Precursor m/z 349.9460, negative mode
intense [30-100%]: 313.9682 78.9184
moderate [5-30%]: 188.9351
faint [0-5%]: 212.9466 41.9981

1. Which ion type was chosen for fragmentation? [M+Cl]-
2. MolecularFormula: C9H7BrFN5O2
3. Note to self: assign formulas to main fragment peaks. 313.9682 C9H6BrFN5O2-; 78.9184 Br-; 41.9981 CNO-
4. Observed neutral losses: ClH (hydrogen chloride) to 313.9682
5. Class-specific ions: 78.9184 = bromide
6. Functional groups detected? benzene ring, aryl fluoride, aryl bromide
7. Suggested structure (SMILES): Nc1nonc1C(=Nc1ccc(F)c(Br)c1)NO
8. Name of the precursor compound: IDO-IN-1
9. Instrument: Orbitrap ID-X
10. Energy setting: NCE 15/20/60 merged
